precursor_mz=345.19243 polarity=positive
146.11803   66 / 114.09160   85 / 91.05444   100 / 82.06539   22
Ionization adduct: [M+H]+. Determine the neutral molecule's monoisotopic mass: 344.1848. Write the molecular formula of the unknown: C18H24N4O3. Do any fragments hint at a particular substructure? 91.05444 = benzyl/tropylium. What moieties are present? methoxy; urea; benzene ring; pyrrolidine; pyrazole. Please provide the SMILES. COCC1CC(OC)CN1C(=O)Nc1cnn(Cc2ccccc2)c1. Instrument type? Orbitrap ID-X. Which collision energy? 30% (normalized).
